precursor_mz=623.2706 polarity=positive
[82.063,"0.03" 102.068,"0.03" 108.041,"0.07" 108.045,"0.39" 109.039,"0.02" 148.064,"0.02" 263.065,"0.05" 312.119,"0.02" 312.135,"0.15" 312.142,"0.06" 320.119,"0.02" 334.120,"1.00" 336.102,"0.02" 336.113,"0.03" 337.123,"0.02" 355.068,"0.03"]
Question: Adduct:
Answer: [2M+H]+
Question: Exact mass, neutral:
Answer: 311.1304
Question: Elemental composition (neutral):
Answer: C14H21N3O3S
Question: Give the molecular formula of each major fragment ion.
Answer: 108.045 C6H6NO+
Question: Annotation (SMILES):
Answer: Cc1[nH]ccc1C(=O)NC1CCN(S(=O)(=O)C2CC2)CC1
Question: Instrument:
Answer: Bruker timsTOF Pro 2
Question: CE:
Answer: 40 eV
